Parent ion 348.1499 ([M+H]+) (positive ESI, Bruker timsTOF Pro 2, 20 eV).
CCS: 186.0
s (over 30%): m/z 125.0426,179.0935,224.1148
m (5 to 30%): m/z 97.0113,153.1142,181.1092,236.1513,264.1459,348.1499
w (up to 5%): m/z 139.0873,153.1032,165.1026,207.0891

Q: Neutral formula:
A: C16H21N5O2S
Q: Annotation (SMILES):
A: C1CN(c2cnn(C)c2)C(=O)CN1C(=O)NC(CC)c1cccs1
